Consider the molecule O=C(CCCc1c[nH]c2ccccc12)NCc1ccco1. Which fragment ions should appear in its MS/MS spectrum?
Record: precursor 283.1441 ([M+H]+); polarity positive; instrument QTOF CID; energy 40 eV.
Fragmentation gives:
strong (>30%): 81.033 [C5H5O+] 130.066 [C9H8N+]
medium (5-30%): 143.074 [C10H9N+] 144.081 [C10H10N+] 156.081 [C11H10N+] 168.083 [C12H10N+] 170.099 186.093 [C12H12NO+] 198.093 [C13H12NO+]
weak (<5%): 198.081
